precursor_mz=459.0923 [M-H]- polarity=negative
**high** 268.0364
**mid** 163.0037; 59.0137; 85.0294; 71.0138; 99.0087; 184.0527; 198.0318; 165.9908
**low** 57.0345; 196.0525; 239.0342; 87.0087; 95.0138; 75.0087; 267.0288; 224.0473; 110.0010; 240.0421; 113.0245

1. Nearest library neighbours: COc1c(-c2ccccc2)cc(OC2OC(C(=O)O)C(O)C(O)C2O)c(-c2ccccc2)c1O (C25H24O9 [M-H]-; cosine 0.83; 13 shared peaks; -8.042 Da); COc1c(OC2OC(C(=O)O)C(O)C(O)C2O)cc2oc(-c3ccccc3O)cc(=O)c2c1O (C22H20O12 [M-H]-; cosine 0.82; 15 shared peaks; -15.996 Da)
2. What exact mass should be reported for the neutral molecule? 460.1006
3. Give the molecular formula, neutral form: C22H20O11
4. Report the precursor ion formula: C22H19O11-
5. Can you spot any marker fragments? 59.0137 = acetate or sugar cross-ring ion
6. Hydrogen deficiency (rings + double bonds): 13
7. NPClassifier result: Shikimates and Phenylpropanoids / Flavonoids / Flavones
8. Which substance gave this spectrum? Wogonoside
9. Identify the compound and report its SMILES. c12oc(-c3ccccc3)cc(=O)c1c(O)cc(OC1OC(C(=O)O)C(O)C(O)C1O)c2OC
10. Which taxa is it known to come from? Scutellaria baicalensis, Scutellaria comosa, among others
11. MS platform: Orbitrap ID-X
12. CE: 60% (normalized)
